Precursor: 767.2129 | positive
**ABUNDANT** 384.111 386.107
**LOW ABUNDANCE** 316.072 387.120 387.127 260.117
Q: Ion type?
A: [2M+H]+
Q: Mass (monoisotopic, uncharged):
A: 383.1037
Q: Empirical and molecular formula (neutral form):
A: C20H18ClN3O3
Q: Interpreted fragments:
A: 384.111 C20H19ClN3O3+
Q: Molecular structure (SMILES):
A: c1(CC(=O)Nc2cccc(Cn3ccnc3)c2)cc(Cl)c2c(c1)OCCO2
Q: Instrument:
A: Bruker timsTOF Pro 2
Q: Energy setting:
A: 40 eV
Q: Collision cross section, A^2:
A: 256.3
